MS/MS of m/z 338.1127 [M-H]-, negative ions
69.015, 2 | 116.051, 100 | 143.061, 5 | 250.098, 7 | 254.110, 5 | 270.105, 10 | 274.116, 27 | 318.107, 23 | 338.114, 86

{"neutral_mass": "339.1195", "formula": "C16H16F3N3O2", "smiles": "O=C(O)C1CN(Cc2ccn(-c3ccccc3)n2)CC1C(F)(F)F", "instrument": "Bruker timsTOF Pro 2", "collision_energy": "20/40/60 eV combined", "ccs": "183.1"}
